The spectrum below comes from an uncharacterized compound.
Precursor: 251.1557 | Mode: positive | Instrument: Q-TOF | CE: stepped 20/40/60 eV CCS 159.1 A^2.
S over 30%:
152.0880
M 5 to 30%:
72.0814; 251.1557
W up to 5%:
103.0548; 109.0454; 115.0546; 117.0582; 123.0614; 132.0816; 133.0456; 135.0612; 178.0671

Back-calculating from [M+H]+, 251.1557 - 1.0073 yields a neutral mass of 250.1484 Da.
Mass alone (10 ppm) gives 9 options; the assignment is C14H19FN2O, error +1.1 ppm, RDBE 6.
Fragment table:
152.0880 C9H11FN+, loss of C5H9NO
123.0614 C8H8F+, loss of C6H12N2O
72.0814 C4H10N+, loss of C10H10FNO; valine immonium
Pieces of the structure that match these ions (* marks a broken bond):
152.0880 *N1CCc2c(F)cccc2C1
72.0814 *C(N)C(C)C
Here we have 2-amino-1-(5-fluoro-1,2,3,4-tetrahydroisoquinolin-2-yl)-3-methylbutan-1-one, C14H19FN2O, whose SMILES is CC(C)C(N)C(=O)N1CCc2c(F)cccc2C1.
